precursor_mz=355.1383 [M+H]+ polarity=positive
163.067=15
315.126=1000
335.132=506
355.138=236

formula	C16H17F3N4O2
precursor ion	C16H18F3N4O2+
fragments	335.132 C16H17F2N4O2+; 315.126 C16H16FN4O2+
neutral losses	FH (hydrogen fluoride) to 335.132
smiles	Cn1ccc(C(=O)NCC2CCc3nc(C(F)(F)F)cn3C2)cc1=O
instrument	Bruker timsTOF Pro 2
collision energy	20 eV
ccs	179.2
